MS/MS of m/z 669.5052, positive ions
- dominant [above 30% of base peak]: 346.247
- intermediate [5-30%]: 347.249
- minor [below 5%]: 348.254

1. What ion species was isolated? [2M+Na]+
2. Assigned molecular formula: C18H33N3O2
3. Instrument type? Bruker timsTOF Pro 2
4. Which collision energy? 40 eV
5. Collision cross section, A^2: 260.7
